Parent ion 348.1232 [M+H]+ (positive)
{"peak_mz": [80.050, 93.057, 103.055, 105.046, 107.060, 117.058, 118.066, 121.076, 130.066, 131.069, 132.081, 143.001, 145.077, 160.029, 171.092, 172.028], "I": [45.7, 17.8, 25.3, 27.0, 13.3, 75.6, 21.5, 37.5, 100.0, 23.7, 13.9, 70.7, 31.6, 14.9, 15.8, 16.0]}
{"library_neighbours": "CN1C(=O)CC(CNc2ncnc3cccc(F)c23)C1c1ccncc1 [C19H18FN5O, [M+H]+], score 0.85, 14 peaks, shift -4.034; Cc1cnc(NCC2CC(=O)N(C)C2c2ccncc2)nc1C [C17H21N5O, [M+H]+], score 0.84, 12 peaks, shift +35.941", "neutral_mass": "347.1149", "formula": "C16H18ClN5O2", "name": "(4S,5R)-4-{[(5-chloro-2-methoxypyrimidin-4-yl)amino]methyl}-1-methyl-5-(pyridin-4-yl)pyrrolidin-2-one", "smiles": "COc1ncc(Cl)c(NCC2CC(=O)N(C)C2c2ccncc2)n1", "instrument": "Bruker timsTOF Pro 2", "collision_energy": "60 eV", "ccs": "181.1"}
